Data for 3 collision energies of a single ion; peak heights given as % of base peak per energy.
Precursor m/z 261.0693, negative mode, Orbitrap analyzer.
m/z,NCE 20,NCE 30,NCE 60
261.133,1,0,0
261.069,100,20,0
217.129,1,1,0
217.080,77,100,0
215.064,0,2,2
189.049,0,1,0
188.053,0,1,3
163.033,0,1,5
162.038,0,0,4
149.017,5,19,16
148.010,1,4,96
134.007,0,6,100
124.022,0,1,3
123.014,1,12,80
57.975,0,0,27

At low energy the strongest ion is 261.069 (C13H13N2O2S-), but at high energy 134.007 (C7H4NS-) outgrows it.
{"adduct": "[M-H]-", "fragments": "217.080 C12H13N2S-; 149.017 C7H5N2S-; 148.010 C7H4N2S-; 134.007 C7H4NS-", "formula": "C13H14N2O2S", "name": "1-(1,3-benzothiazol-2-yl)piperidine-4-carboxylic acid", "smiles": "C1CN(c2nc3ccccc3s2)CCC1C(=O)O"}
